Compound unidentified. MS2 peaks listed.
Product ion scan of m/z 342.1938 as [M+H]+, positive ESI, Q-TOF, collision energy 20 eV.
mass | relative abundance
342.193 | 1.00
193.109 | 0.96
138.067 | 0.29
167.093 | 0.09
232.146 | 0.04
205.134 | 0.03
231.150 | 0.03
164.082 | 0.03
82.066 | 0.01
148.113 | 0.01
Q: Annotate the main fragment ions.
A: 232.146 C13H18N3O+; 205.134 C12H17N2O+; 193.109 C9H13N4O+; 167.093 C7H11N4O+; 138.067 C6H8N3O+
Q: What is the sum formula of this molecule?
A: C18H23N5O2
Q: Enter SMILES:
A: Cc1cccc(C)c1NC(=O)CN1CCN(c2ncc[nH]c2=O)CC1
